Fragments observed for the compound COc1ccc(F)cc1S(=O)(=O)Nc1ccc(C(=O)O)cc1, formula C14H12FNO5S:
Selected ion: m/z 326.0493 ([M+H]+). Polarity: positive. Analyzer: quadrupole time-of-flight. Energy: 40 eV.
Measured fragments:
big peaks (>30%): 92.050	120.044	136.040	137.048 | mid-size peaks (5-30%): 95.031	97.044	108.044	152.035 | small peaks (<5%): 77.038	77.040	80.049	80.051	106.028	124.039	141.034
CCS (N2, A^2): 170.8
